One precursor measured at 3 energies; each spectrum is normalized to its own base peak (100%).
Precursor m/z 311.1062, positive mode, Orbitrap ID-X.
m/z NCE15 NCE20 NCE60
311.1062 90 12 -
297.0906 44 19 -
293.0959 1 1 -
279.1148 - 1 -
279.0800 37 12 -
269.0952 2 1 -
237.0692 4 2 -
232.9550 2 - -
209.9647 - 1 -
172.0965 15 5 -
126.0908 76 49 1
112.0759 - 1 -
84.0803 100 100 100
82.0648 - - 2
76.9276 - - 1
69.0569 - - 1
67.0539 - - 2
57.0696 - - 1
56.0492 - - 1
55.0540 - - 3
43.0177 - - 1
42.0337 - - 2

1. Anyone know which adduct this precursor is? [M+H]+
2. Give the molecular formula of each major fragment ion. 297.0906 C13H17N2O4S+; 279.0800 C13H15N2O3S+; 126.0908 C7H12NO+; 84.0803 C5H10N+
3. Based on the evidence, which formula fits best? C14H18N2O4S
4. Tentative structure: COC(=O)c1csc(NC(=O)C2(C)CCN(C(C)=O)C2)c1
